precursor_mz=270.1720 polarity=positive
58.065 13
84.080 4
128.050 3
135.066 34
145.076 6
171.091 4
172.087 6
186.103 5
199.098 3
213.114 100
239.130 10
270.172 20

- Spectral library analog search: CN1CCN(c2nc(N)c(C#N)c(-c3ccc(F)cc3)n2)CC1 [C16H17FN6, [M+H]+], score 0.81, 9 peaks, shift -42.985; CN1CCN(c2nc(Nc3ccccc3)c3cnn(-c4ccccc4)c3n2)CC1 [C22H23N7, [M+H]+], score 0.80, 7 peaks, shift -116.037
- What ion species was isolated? [M+H]+
- Formula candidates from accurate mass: C12H20FN5O (-1.7 ppm), C15H19N5 (+2.5 ppm), C11H24FNO5 (+3.2 ppm), C14H24ClN3 (-4.3 ppm), C7H23N7O2S (+4.9 ppm)
- Which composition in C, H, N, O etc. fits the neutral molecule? C15H19N5
- Main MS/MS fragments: 239.130 C14H15N4+, 213.114 C12H13N4+, 172.087 C10H10N3+, 135.066 C6H7N4+, 58.065 C3H8N+
- Instrument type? Orbitrap ID-X
- Energy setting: NCE 60%
